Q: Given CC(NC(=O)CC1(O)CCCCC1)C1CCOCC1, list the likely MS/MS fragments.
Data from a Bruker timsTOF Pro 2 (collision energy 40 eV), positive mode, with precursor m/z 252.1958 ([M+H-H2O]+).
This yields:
below 5% at m/z 71.049	77.039	91.054	105.070	130.122.
5-30% at m/z 67.054	69.070	79.054	83.085	93.070	98.097	113.097.
above 30% of base peak at m/z 81.070	95.086.
